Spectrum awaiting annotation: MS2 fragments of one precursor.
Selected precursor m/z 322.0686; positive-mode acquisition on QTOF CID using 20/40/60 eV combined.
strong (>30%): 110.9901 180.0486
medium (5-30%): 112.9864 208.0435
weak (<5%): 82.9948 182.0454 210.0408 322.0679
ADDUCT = [M+H]+
NEUTRAL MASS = 321.0606
FRAGMENTS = 208.0435 C10H10NO2S+, 180.0486 C9H10NOS+, 110.9901 C5H3OS+
FORMULA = C14H15N3O2S2
SMILES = Cc1csc(NC(=O)C2CCCN2C(=O)c2cccs2)n1
NAME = (2S)-N-(4-methyl-1,3-thiazol-2-yl)-1-(thiophene-2-carbonyl)pyrrolidine-2-carboxamide
